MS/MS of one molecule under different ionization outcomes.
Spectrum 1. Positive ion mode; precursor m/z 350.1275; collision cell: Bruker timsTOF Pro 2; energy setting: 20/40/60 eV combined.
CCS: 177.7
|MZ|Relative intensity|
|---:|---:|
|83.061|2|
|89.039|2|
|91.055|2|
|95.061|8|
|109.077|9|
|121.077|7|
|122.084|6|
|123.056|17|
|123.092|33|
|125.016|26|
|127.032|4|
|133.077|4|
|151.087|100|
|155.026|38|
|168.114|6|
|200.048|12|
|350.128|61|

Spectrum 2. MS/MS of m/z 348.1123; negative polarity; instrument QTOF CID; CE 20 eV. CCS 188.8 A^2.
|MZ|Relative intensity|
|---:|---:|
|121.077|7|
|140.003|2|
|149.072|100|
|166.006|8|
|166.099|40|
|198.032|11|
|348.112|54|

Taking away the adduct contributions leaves 349.1202 from 350.1275 as [M+H]+, 349.1196 from 348.1123 as [M-H]-.
- Formula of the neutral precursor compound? C17H20ClN3O3
- Annotate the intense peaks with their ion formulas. from the [M-H]- precursor, 166.099 C8H12N3O-, 166.006 C8H5ClNO-, 149.072 C8H9N2O-, 121.077 C7H9N2-
- Inferred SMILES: COc1cccc(Cl)c1CC(=O)NC1(c2nc(C)c[nH]2)CCOC1
